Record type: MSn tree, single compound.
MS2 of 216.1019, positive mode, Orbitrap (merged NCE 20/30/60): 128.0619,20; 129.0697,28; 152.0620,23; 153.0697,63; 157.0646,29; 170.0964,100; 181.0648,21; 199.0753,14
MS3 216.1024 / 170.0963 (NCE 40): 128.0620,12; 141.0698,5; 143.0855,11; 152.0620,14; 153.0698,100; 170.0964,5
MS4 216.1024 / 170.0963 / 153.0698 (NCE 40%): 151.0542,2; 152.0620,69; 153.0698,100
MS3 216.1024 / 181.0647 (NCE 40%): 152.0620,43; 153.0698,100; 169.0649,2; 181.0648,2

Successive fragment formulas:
C13H14NO2+, minus CH2O2 gives C12H12N+, minus H3N gives C12H9+
C13H14NO2+, minus H5NO gives C13H9O+
{"adduct": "[M+H]+", "formula": "C13H13NO2", "name": "3-(2-Naphthyl)-L-alanine", "smiles": "NC(Cc1ccc2ccccc2c1)C(=O)O"}
